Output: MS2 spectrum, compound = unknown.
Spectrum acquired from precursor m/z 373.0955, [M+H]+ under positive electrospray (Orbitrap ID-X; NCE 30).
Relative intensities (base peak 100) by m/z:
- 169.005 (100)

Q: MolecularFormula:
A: C19H17ClN2O4
Q: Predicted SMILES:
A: COc1cccc(-c2cc(CNC(=O)c3cc(Cl)ccc3OC)no2)c1
